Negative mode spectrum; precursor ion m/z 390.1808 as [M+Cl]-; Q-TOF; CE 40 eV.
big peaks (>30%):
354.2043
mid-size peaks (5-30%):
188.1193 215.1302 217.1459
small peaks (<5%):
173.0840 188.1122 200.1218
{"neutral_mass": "355.2121", "precursor_ion": "C18H25ClN7O-", "neutral_losses": "ClH (hydrogen chloride) to 354.2043", "formula": "C18H25N7O", "smiles": "CCn1nnc(C)c1C(=O)N1CC(c2nc(C3CC3)n[nH]2)C(C2CC2)C1"}
